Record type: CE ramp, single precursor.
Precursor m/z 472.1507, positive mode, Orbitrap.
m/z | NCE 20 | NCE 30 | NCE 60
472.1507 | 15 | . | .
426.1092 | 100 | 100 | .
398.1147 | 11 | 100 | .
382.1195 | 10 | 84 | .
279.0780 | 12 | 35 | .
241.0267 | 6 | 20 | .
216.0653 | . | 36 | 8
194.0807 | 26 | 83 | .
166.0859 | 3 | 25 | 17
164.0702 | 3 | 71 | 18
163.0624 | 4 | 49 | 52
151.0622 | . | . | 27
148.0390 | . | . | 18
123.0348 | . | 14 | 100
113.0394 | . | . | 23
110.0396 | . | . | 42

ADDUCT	[M+H]+
FORMULA	C23H22FN3O7
SMILES	CCOC(=O)c1nn(-c2ccc(F)cc2)c(=O)cc1OCC(=O)Nc1ccc(OC)cc1OC
